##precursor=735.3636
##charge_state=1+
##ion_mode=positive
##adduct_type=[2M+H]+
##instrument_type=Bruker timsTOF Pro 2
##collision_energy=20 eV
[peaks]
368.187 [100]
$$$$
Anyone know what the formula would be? C22H25NO4. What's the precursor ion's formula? C44H51N2O8+.
